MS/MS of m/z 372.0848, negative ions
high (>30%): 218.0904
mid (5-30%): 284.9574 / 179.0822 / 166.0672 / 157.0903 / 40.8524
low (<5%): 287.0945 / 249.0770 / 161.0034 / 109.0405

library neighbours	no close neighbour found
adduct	[M+Cl]-
candidate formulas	C15H14F3N5O (+1.1 ppm), C17H20FNO3S (+1.8 ppm), C11H16N9O2P (-3.1 ppm), C15H17F2N5S (-5.6 ppm), C12H18F3N5OS (-8.9 ppm); 61 CHNOPSFCl formulas within 10 ppm
formula	C15H14F3N5O
smiles	N#Cc1c[nH]c(C(=O)N2CCCC(c3ncc(C(F)(F)F)[nH]3)C2)c1
instrument	Bruker timsTOF Pro 2
collision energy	40 eV
ccs	276.4
